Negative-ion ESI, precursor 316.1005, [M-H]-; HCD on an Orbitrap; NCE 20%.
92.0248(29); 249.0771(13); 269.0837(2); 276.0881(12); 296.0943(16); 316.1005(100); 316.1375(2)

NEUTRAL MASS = 317.1088
CANDIDATE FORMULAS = C10H13F6N5 (+0.8 ppm), C15H13F2N5O (-3.3 ppm), C8H18F2N5O4P (+4.2 ppm); 24 CHNOPSFCl formulas within 5 ppm
FORMULA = C15H13F2N5O
FRAGMENTS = 296.0943 C15H11FN5O-, 249.0771 C14H9N4O-, 92.0248 C4H2N3-
GROUPS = amide, benzene ring, pyrazole
SMILES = Cc1nn(-c2ccccc2)cc1C(=O)Nc1cnn(C(F)F)c1
